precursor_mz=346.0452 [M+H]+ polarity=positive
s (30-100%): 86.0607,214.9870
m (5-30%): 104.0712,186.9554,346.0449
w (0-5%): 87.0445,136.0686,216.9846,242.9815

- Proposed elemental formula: C14H17BrFNO3
- Key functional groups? carboxylic acid, amide, benzene ring, aryl fluoride, aryl bromide
- Connectivity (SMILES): CC(Cc1ccc(F)c(Br)c1)C(=O)NCCCC(=O)O
- MS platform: Bruker timsTOF Pro 2
- CE: 20 eV
- Collision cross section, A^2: 165.8
